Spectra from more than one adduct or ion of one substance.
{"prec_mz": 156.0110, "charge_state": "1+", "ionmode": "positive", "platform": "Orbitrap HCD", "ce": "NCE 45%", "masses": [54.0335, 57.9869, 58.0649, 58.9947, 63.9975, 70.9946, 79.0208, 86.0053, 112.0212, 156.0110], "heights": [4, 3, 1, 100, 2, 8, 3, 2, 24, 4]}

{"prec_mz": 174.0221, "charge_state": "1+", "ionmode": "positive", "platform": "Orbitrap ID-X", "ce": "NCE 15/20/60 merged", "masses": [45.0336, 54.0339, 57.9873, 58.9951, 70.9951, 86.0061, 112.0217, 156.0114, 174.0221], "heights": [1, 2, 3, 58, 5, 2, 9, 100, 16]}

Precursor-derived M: 173.0143 from 156.0110 as [M+H-H2O]+; 173.0148 from 174.0221 as [M+H]+.
{"formula": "C6H7NO3S", "fragments": "from the [M+H-H2O]+ precursor, 112.0212 C5H6NS+", "smiles": "CC(O)c1ncc(C(=O)O)s1"}
